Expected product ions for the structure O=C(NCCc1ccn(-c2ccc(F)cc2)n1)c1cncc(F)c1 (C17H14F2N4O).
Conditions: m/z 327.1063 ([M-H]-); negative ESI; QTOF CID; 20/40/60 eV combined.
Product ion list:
76.0196 17
96.0259 100
114.0352 4
134.0413 66
139.0313 14
230.0739 30
327.1064 97
CCS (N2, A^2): 182.8
